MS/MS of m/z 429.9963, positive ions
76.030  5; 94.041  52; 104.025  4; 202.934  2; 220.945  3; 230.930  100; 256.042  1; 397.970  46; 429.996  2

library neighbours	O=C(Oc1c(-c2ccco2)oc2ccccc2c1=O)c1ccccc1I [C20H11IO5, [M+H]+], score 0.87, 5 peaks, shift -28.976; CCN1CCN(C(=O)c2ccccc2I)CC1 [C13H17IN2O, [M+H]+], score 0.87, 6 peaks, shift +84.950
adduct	[M+H]+
formula	C16H16INO3S
fragments	397.970 C15H13INO2S+, 230.930 C7H4IO+, 76.030 C6H4+
smiles	COC(=O)c1cc(C(C)C)sc1NC(=O)c1ccccc1I
instrument	Orbitrap ID-X
collision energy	stepped or merged NCE 15/20/60
